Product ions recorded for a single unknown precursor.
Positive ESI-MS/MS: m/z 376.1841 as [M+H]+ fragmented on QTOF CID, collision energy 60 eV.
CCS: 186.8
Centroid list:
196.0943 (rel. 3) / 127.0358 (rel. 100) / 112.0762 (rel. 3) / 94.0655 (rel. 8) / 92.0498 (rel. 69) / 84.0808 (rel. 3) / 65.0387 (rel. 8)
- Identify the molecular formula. C20H23F2N3O2
- Which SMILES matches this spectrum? O=C1C(N(CCO)Cc2cccnc2)CCCN1Cc1ccc(F)cc1F
- Name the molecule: 1-[(2,4-difluorophenyl)methyl]-3-[(2-hydroxyethyl)[(pyridin-3-yl)methyl]amino]piperidin-2-one
